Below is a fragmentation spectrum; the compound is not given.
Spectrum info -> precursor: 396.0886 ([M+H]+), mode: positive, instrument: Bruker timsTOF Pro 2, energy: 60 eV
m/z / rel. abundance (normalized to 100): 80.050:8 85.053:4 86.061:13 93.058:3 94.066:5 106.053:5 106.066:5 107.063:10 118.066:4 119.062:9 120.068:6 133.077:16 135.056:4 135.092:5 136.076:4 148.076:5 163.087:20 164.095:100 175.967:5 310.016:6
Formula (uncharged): C18H19Cl2N3O3. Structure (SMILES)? C1CN(c2cncc(C(=O)Nc3cc(Cl)c(OCC)c(Cl)c3)c2)CCO1. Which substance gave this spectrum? N-(3,5-dichloro-4-ethoxyphenyl)-5-(morpholin-4-yl)pyridine-3-carboxamide.
